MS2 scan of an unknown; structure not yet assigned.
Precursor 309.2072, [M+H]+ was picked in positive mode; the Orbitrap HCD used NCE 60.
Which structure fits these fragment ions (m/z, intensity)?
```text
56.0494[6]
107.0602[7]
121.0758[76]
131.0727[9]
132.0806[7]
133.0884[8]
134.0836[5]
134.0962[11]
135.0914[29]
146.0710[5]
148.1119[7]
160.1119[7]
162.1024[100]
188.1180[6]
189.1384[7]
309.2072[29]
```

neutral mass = 308.2001
precursor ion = C19H25N4+
formula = C19H24N4
smiles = Cc1cccc(N2CCN(c3ncnc4c3CCC4)CC2)c1C
